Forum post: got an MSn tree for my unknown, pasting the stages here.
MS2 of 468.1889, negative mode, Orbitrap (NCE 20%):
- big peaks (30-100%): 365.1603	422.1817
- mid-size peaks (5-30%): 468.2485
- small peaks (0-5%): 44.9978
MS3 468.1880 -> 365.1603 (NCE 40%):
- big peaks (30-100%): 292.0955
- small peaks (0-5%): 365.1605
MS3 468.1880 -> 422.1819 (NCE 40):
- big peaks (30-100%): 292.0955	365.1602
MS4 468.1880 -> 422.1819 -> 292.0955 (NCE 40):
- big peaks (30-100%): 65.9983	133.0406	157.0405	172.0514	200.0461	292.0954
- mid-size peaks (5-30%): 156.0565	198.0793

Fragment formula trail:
C23H26N5O6- -(C3H5NO3)-> C20H21N4O3-
C23H26N5O6- -(CH2O2)-> C22H24N5O4- -(C6H12NO2)-> C16H12N4O2-
Which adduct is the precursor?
[M+HCOO]-
Empirical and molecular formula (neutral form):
C22H25N5O4
Best-matching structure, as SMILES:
CNC(=O)Nc1cc(Oc2cncc(C)c2)c(-c2ccc(OCC(C)(C)O)nc2)cn1
